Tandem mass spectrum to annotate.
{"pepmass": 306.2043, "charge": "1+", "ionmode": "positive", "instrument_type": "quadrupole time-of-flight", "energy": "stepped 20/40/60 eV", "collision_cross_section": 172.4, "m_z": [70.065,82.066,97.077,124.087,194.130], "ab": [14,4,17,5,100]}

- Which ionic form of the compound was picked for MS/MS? [M+H]+
- Monoisotopic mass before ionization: 305.1964
- Which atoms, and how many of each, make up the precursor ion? C14H24N7O+
- Fragmentation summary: 194.130 C10H16N3O+; 97.077 C5H9N2+; 70.065 C4H8N+
- What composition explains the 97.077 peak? C5H9N2+
- Anyone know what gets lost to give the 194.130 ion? C4H8N4
- Class-specific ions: 70.065 = pyrrolinium (proline/pyrrolidine immonium)
- Anyone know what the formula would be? C14H23N7O
- How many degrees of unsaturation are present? 7
- Groups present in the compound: tertiary amine; pyrrolidine
- Compound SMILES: C1(c2noc(C(C)C)n2)CCCN1Cc1nnnn1CCC
